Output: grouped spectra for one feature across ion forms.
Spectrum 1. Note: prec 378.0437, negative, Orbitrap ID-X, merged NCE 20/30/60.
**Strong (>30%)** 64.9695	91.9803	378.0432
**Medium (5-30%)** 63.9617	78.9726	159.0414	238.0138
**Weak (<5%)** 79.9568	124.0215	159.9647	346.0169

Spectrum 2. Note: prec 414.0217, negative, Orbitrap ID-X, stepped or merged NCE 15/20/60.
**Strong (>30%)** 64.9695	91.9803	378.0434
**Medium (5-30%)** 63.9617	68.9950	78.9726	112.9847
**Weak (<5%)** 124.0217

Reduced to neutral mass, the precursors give 379.0510 from 378.0437 as [M-H]-; 379.0523 from 414.0217 as [M+Cl]-.
Q: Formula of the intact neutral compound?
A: C15H16F3NO3S2
Q: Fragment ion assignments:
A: from the [M+Cl]- precursor, 378.0434 C15H15F3NO3S2-
Q: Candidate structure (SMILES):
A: COC(CNS(=O)(=O)Cc1ccc(C(F)(F)F)cc1)c1ccsc1
